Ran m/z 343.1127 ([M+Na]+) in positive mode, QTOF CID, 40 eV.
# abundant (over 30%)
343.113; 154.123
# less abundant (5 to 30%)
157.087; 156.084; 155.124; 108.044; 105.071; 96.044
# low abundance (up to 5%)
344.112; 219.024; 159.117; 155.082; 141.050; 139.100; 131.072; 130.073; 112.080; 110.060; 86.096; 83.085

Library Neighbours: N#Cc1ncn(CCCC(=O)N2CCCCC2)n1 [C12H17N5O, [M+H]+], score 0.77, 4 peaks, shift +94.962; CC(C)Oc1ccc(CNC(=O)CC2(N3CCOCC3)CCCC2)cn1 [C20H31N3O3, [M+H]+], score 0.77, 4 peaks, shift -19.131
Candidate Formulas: C9H21FN2O9 (+1.2 ppm), C13H24N2O3S2 (+2.0 ppm), C10H22F2N2O5S (+5.4 ppm), C8H22FN4O6P (-8.2 ppm), C13H21FN2O4S (+9.0 ppm); 51 CHNOPSFCl formulas within 10 ppm
Formula: C13H24N2O3S2
Precursor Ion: C13H24N2NaO3S2+
Fragments: 154.123 C9H16NO+, 108.044 C6H6NO+, 96.044 C5H6NO+
Smiles: CC1(C(=O)NCCS(=O)(=O)N2CCSCC2)CCCC1
